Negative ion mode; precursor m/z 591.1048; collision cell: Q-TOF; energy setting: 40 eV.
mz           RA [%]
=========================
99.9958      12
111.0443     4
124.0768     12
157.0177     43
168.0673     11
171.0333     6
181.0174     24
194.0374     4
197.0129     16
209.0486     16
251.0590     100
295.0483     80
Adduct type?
[2M-H]-
Assigned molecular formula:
C13H13ClN2O4
Structure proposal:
Cc1oc(CN(C)C(=O)c2cc(Cl)c[nH]2)cc1C(=O)O
Compound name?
5-{[1-(4-chloro-1H-pyrrol-2-yl)-N-methylformamido]methyl}-2-methylfuran-3-carboxylic acid
